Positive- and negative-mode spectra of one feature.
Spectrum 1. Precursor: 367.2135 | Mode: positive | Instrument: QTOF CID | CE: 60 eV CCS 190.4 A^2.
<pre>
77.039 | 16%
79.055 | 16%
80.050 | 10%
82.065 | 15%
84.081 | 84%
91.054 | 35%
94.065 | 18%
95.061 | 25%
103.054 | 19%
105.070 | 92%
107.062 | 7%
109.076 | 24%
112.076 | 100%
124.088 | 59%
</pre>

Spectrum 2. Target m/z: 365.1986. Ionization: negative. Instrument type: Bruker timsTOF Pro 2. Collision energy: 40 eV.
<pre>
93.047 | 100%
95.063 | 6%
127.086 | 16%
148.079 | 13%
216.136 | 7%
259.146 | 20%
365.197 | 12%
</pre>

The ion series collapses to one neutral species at 366.2062 from 367.2135 as [M+H]+; 366.2059 from 365.1986 as [M-H]-.
1. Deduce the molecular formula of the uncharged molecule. C21H26N4O2
2. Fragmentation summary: from the [M-H]- precursor, 259.146 C15H19N2O2-; 127.086 C6H11N2O-; 95.063 C5H7N2-; 93.047 C5H5N2-
3. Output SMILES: O=C(CCc1ccccc1)N1CCC(C(=O)N2CCc3[nH]ncc3C2)CC1
